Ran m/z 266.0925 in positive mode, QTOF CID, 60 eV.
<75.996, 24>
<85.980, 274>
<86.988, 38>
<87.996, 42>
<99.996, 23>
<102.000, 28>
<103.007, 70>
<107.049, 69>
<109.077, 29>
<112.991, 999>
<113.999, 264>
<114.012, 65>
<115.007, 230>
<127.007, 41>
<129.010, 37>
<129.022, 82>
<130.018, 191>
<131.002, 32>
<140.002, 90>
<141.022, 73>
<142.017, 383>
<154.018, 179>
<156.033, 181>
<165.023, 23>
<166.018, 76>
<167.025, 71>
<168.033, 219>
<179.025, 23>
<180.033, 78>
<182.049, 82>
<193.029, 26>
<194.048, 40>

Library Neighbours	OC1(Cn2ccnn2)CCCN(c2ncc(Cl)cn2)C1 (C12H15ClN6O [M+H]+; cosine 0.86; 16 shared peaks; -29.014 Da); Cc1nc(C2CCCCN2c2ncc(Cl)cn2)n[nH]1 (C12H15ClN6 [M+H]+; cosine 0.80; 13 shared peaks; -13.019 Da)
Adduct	[M+H]+
Formula	C10H12ClN7
Smiles	Clc1cnc(N2CCCC(c3nnn[nH]3)C2)nc1
